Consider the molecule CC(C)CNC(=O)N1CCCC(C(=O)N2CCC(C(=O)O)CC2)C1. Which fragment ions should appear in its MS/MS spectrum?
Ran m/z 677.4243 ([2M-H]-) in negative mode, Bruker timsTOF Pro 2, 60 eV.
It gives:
+++ [over 30%]: 239.140 [C12H19N2O3-]	338.209 [C17H28N3O4-]
++ [5 to 30%]: 128.072 [C6H10NO2-]	195.151 [C11H19N2O-]
+ [up to 5%]: 166.124 [C10H16NO-]	265.119 [C13H17N2O4-]
Collision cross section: 256.7
